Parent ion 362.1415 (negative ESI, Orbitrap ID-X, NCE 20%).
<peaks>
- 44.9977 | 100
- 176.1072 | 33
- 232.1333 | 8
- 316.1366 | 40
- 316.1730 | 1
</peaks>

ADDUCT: [M+HCOO]-
FORMULA: C18H23NO2S
GROUPS: amide, alcohol, benzene ring, thiophene
SMILES: C(C)(C)(C)c1ccc(C(=O)NCCC(O)c2cccs2)cc1
